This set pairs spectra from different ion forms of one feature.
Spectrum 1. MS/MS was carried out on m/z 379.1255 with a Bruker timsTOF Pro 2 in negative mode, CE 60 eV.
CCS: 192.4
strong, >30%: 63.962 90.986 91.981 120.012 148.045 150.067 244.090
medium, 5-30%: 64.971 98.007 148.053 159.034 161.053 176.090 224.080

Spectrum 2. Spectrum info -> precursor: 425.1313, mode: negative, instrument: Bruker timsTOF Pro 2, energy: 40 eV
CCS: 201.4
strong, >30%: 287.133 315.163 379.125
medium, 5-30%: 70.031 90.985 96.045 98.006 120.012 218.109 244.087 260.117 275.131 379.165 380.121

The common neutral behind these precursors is 380.1328 from 379.1255 as [M-H]-, 380.1331 from 425.1313 as [M+HCOO]-.
1. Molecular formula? C17H21FN4O3S
2. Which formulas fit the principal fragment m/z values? from the [M-H]- precursor, 244.090 C13H11FN3O-, 150.067 C7H8N3O-, 91.981 CH2NO2S-, 90.986 C2H3O2S-, 63.962 O2S-
3. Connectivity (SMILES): CCCc1c(NC(=O)CN2CCCS2(=O)=O)cnn1-c1ccc(F)cc1
